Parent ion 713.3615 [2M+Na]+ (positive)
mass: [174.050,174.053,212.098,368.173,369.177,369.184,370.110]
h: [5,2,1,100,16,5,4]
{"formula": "C19H24FN3O2", "name": "3-(3,5-dimethyl-1,2-oxazol-4-yl)-N-[5-fluoro-2-(piperidin-1-yl)phenyl]propanamide", "smiles": "Cc1noc(C)c1CCC(=O)Nc1cc(F)ccc1N1CCCCC1", "instrument": "Bruker timsTOF Pro 2", "collision_energy": "40 eV", "ccs": "259.8"}
